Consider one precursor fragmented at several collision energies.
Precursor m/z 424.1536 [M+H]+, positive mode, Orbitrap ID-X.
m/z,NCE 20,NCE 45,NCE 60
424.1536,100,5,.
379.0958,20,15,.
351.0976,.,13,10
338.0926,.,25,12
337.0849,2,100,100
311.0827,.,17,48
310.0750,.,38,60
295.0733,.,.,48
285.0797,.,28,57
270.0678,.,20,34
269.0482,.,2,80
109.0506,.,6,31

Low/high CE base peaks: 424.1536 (C22H23ClN5O2+) / 337.0849 (C18H14ClN4O+).
formula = C22H22ClN5O2
class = 1,4-benzodiazepines
smiles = CCNC(=O)CC1N=C(c2ccc(Cl)cc2)c2cc(OC)ccc2-n2c(C)nnc21
